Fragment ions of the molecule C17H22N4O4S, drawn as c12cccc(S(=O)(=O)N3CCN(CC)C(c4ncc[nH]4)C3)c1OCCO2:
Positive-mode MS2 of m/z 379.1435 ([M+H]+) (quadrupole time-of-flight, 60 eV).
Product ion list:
(69.0461 : 3) (C3H5N2+)
(81.0452 : 4) (C4H5N2+)
(82.0532 : 5) (C4H6N2+)
(82.0659 : 2) (C5H8N+)
(83.0610 : 33) (C4H7N2+)
(95.0612 : 6) (C5H7N2+)
(96.0688 : 28) (C5H8N2+)
(97.0765 : 14) (C5H9N2+)
(107.0130 : 2) (C6H3O2+)
(110.0840 : 2) (C6H10N2+)
(111.0922 : 100) (C6H11N2+)
Collision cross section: 183.4
